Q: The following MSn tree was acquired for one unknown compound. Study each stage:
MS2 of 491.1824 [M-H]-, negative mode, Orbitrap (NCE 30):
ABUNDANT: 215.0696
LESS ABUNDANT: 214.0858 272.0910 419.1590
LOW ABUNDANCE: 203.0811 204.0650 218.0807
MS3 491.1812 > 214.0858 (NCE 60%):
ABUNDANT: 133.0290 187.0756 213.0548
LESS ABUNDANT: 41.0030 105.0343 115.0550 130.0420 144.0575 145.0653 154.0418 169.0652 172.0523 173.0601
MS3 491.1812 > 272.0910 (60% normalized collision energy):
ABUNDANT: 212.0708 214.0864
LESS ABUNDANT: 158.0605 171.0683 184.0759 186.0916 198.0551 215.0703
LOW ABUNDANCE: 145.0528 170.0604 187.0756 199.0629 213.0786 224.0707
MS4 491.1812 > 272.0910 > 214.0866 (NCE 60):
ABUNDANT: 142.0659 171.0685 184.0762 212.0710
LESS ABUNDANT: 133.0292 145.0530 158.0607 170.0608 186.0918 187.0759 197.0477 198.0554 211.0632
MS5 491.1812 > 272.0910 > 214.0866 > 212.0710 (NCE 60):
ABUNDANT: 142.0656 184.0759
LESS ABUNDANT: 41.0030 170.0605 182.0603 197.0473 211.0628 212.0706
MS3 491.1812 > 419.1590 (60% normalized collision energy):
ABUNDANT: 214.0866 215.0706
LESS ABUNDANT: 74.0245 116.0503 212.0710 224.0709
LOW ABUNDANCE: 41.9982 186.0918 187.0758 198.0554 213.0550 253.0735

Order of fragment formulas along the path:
C27H27N2O7- -(C14H15NO5)-> C13H12NO2-
C27H27N2O7- -(C12H13NO3)-> C15H14NO4- -(C2H2O2)-> C13H12NO2- -(H2)-> C13H10NO2-
C27H27N2O7- -(C3H4O2)-> C24H23N2O5-
1. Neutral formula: C27H28N2O7
2. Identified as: EiM07-17368
3. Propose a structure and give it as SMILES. N(CCC(=O)O)C(=O)C(Cc1ccccc1)NC(=O)COc1cc(C)cc2oc(=O)c3c(c12)CCC3
